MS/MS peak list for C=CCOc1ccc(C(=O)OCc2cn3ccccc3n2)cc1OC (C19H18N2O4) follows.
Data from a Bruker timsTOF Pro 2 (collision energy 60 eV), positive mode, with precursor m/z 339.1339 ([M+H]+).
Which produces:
above 30% of base peak: 105.045; 131.061 [C8H7N2+] | 5-30%: 78.035 | below 5%: 121.029 [C7H5O2+]; 122.037 [C7H6O2+]
CCS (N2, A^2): 188.9
